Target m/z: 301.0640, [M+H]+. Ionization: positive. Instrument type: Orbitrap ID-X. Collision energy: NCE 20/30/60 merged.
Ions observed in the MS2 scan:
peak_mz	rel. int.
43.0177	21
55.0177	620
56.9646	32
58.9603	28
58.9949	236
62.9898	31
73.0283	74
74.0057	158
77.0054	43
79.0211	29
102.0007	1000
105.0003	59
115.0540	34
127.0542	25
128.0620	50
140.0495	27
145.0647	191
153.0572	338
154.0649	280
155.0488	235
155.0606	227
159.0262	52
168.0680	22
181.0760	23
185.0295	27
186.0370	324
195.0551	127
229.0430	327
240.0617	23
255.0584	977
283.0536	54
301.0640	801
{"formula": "C15H12N2O3S", "name": "3-((5-(Naphthalen-2-yl)-1,3,4-oxadiazol-2-yl)thio)propanoic acid", "smiles": "O=C(O)CCSc1nnc(-c2ccc3ccccc3c2)o1"}
